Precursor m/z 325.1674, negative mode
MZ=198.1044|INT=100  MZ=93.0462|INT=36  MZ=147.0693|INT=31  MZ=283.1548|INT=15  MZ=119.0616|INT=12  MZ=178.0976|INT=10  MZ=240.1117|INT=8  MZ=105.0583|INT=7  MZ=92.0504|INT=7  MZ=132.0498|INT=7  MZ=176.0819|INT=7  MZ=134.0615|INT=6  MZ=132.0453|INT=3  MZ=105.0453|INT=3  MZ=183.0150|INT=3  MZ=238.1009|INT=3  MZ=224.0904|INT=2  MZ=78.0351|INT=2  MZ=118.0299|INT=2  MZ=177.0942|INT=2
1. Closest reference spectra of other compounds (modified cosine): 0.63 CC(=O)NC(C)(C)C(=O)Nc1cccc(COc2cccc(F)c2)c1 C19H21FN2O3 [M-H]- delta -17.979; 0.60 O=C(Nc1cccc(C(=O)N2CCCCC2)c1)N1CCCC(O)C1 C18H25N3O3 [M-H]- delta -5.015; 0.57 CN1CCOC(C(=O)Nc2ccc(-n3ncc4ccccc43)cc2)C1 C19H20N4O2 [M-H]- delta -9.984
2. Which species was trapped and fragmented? [M-H]-
3. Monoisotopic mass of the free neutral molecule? 326.1743
4. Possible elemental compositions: C10H24ClFN8O (+0.3 ppm), C18H22N4O2 (+1.2 ppm), C12H24F2N4O4 (-5.8 ppm), C10H27ClN8S (-6.5 ppm), C11H27FN6S2 (+7.4 ppm); 34 CHNOPSFCl formulas within 10 ppm
5. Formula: C18H22N4O2
6. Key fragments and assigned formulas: 283.1548 C16H19N4O-; 198.1044 C12H12N3-; 178.0976 C9H12N3O-; 119.0616 C7H7N2-; 93.0462 C5H5N2-
7. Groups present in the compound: amide, benzene ring, pyridine
8. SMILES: CCCNC(=O)c1ccc(NCc2cccc(NC(C)=O)c2)nc1
9. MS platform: Bruker timsTOF Pro 2
10. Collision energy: 40 eV
11. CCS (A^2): 176.7
